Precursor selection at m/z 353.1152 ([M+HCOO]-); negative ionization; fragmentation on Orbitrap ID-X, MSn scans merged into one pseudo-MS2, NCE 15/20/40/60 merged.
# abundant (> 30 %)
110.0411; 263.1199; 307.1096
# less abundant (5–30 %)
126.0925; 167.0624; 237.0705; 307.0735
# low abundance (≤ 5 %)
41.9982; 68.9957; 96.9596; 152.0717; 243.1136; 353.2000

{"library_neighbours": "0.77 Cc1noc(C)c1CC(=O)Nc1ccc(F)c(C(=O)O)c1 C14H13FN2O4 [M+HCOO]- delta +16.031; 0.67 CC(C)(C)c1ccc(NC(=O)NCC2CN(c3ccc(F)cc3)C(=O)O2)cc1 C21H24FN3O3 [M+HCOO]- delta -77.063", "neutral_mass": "308.1172", "candidate_formulas": "C13H19F3N2OS (-0.1 ppm), C15H17FN2O4 (-0.8 ppm), C10H18ClFN6O2 (+2.0 ppm), C15H23ClF2S (-2.3 ppm), C6H16F4N8S (+4.9 ppm); 23 CHNOPSFCl formulas within 5 ppm", "formula": "C15H17FN2O4", "fragments": "307.1096 C15H16FN2O4-, 263.1199 C14H16FN2O2-, 110.0411 C6H5FN-", "smiles": "O=C(CN1CCCCCC1=O)Nc1ccc(F)c(C(=O)O)c1", "name": "2-fluoro-5-[2-(2-oxoazepan-1-yl)acetamido]benzoic acid"}
